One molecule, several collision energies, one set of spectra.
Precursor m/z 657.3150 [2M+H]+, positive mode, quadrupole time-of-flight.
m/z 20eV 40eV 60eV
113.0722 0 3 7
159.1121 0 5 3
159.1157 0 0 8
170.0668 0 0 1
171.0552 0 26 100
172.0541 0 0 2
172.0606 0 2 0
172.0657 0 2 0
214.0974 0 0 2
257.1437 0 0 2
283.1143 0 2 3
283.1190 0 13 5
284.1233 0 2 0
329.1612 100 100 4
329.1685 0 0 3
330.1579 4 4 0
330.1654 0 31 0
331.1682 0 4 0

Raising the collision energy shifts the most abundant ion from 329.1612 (C17H21N4O3+) to 171.0552 (C10H7N2O+).
Formula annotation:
C17H20N4O3
Compound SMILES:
CCOC(=O)N1CCN(C(=O)c2cc(-c3ccccc3)[nH]n2)CC1
